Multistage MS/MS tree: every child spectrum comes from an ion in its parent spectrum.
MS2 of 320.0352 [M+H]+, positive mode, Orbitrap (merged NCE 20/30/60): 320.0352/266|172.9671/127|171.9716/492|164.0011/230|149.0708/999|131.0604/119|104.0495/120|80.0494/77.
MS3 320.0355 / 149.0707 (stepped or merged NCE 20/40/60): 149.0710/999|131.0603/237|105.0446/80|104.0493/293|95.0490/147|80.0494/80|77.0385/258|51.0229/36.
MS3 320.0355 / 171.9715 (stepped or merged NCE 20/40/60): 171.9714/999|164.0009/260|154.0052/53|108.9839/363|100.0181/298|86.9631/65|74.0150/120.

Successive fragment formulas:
C15H12Cl2N3O+, minus C7H3Cl2N gives C8H9N2O+
C15H12Cl2N3O+, minus C8H8N2O gives C7H4Cl2N+
Q: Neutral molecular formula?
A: C15H11Cl2N3O
Q: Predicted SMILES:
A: Cc1cc(C)n(N=Cc2c(Cl)cccc2Cl)c(=O)c1C#N
